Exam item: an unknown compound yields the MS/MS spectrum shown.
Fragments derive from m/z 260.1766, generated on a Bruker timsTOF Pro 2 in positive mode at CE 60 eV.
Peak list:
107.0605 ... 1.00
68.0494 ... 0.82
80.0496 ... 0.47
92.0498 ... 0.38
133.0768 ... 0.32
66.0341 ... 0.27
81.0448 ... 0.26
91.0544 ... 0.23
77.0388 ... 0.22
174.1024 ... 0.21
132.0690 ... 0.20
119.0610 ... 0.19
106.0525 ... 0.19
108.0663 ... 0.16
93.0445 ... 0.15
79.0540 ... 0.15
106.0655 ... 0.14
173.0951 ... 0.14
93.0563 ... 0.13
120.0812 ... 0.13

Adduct [M+H]+ -> M = 260.1766 - 1.0073 = 259.1693 Da
Candidate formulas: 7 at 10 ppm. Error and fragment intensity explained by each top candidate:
C12H22FN3O2 -1.1 ppm, 34%
C13H26NO2P -3.1 ppm, 30%
C15H21N3O +3.3 ppm, 95%
C8H18FN9 +9.3 ppm, 86%
C12H25N3OS -9.7 ppm, 34%
C15H21N3O (+3.3 ppm, RDBE 7) gives the best fit to the product ions.
What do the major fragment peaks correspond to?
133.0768 C8H9N2+, loss of C7H13NO
107.0605 C6H7N2+, loss of C9H15NO
92.0498 C6H6N+, loss of C9H16N2O
80.0496 C5H6N+, loss of C10H16N2O
68.0494 C4H6N+, loss of C11H16N2O
Bond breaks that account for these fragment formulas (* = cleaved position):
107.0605 *Cc1nc(*)cc(C)n1
Verdict: COCc1nc(C)cc(N2CC3CC=CCC3C2)n1 (formula C15H21N3O).
